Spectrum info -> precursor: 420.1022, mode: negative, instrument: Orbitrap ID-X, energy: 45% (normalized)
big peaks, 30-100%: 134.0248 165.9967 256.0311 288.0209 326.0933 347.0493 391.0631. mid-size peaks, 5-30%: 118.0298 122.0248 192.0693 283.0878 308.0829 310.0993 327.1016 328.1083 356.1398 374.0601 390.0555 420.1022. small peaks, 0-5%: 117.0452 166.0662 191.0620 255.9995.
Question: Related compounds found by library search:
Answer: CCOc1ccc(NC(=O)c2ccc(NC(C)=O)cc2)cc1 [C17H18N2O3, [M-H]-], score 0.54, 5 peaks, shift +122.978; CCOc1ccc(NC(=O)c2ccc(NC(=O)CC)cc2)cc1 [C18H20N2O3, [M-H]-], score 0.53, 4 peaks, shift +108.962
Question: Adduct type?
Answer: [M-H]-
Question: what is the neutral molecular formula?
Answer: C22H19N3O4S
Question: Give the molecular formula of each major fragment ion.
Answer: 391.0631 C20H13N3O4S-, 288.0209 C13H8N2O4S-, 256.0311 C13H8N2O2S-
Question: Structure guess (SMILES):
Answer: CCOc1ccccc1NC(=O)c1cccc(NS(=O)(=O)c2ccc(C#N)cc2)c1
